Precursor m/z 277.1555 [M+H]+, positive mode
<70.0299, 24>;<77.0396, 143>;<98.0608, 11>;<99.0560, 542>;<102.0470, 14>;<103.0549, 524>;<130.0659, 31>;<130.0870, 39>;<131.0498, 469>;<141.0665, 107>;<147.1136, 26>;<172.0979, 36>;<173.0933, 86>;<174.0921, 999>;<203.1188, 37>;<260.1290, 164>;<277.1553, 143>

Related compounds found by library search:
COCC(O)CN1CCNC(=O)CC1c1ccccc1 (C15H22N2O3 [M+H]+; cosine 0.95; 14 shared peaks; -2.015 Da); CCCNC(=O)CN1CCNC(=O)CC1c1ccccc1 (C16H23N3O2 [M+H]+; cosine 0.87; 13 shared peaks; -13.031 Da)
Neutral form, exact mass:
276.1474
Formula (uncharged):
C15H20N2O3
MS2 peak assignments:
260.1290 C15H18NO3+; 174.0921 C11H12NO+; 131.0498 C9H7O+; 103.0549 C8H7+; 99.0560 C4H7N2O+
Substructure-indicative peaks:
77.0396 = phenyl
Which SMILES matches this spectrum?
COC(=O)CCN1CCNC(=O)CC1c1ccccc1
Which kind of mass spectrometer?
Bruker timsTOF Pro 2
Collision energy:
stepped 20/40/60 eV
Collision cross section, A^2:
163.0
